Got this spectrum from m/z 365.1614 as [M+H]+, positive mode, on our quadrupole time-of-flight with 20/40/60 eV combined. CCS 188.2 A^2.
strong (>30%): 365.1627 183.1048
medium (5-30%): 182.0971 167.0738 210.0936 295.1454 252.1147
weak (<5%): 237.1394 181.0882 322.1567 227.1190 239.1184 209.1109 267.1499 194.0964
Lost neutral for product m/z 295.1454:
C2H2N2O
Candidate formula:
C20H20N4O3
Structural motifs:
amide, benzene ring, pyridine, morpholine
Tentative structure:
Cc1ccc2nc(C3CC3)cc(C(=O)N3CCOCC3c3ncon3)c2c1
